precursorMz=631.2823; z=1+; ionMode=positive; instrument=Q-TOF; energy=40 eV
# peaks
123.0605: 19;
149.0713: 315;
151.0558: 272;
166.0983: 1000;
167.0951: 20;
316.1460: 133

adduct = [2M+H]+
formula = C17H18FN3O2
smiles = O=C(NC1CCOc2ccc(F)cc21)c1cc2n(n1)CCCC2
